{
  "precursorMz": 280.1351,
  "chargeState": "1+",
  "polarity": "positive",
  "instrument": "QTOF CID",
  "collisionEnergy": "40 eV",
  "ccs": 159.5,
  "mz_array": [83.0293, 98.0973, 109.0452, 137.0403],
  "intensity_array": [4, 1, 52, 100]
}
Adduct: [M+H]+
Candidate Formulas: C15H18FNO3 (+2.7 ppm), C15H21NO2S (-5.3 ppm), C13H15F2N5 (-6.2 ppm), C9H19FN5O2P (+6.4 ppm); 18 CHNOPSFCl formulas within 10 ppm
Formula: C15H18FNO3
Groups: carboxylic acid; amide; benzene ring; piperidine; aryl fluoride
Smiles: c1(C(=O)N2CCCC(C)C2C(=O)O)ccc(F)cc1C
